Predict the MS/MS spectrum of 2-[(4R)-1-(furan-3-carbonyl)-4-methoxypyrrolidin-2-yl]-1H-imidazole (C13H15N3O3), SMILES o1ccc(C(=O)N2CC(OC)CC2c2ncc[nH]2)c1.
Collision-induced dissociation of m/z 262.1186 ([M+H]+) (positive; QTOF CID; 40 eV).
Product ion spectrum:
[119.061,79] C7H7N2+
[108.045,3] C6H6NO+
[95.061,4] C5H7N2+
[95.013,100] C5H3O2+
[78.034,6] C5H4N+
CCS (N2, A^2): 156.6
